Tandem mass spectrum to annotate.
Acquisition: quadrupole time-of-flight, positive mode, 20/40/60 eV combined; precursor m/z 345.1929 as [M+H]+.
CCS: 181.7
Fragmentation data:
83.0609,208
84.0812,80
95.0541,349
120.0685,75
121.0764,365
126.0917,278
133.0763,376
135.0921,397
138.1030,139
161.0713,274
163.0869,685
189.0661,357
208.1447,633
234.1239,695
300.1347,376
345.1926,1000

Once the [M+H]+ adduct is accounted for, M = 345.1929 - 1.0073 = 344.1856 Da.
Only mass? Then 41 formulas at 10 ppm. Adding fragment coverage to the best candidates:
C11H24N10OS +0.3 ppm, 93%
C18H24N4O3 +2.3 ppm, 93%
C13H22F2N8O -8.3 ppm, 93%
C16H23F3N4O +9.4 ppm, 93%
Tied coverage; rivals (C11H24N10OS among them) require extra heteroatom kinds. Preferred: C18H24N4O3, +2.3 ppm, RDBE 9.
Peak-by-peak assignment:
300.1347 C16H18N3O3+, loss of dimethylamine or ethylamine (C2H7N)
234.1239 C12H16N3O2+, loss of C6H9NO
208.1447 C11H18N3O+, loss of C7H7NO2
189.0661 C10H9N2O2+, loss of C8H16N2O
163.0869 C9H11N2O+, loss of C9H14N2O2
135.0921 C8H11N2+, loss of C10H14N2O3
133.0763 C8H9N2+, loss of C10H16N2O3
126.0917 C7H12NO+, loss of C11H13N3O2
121.0764 C7H9N2+, loss of C11H16N2O3
With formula C18H24N4O3, the structure that explains the spectrum is c1ccoc1CCNC(=O)C1CCC(=O)N(CC)C1c1nccn1C.
